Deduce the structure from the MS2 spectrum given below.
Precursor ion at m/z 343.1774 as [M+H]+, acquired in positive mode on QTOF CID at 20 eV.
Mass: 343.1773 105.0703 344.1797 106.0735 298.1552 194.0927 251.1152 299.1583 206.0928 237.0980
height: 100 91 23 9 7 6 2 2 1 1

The [M+H]+ assignment implies a neutral mass of 343.1774 - 1.0073 = 342.1701 Da.
10 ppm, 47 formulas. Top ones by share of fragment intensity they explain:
C15H23FN4O4 -0.6 ppm, 83%
C11H22N10OS +0.7 ppm, 83%
C16H27N2O4P -2.1 ppm, 83%
C18H22N4O3 +2.7 ppm, 83%
Tied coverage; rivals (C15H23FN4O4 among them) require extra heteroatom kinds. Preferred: C18H22N4O3, +2.7 ppm, RDBE 10.
Formulas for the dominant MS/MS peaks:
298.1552 C17H20N3O2+, loss of formamide (or NH3 + CO) (CH3NO)
194.0927 C9H12N3O2+, loss of C9H11NO
105.0703 C8H9+, loss of C10H14N4O3
Substructure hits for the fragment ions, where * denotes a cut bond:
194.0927 *C(=O)Nc1cnn(CC2CCCO2)c1
105.0703 *Cc1ccccc1C
Record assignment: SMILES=Cc1ccccc1CNC(=O)C(=O)Nc1cnn(CC2CCCO2)c1; formula=C18H22N4O3
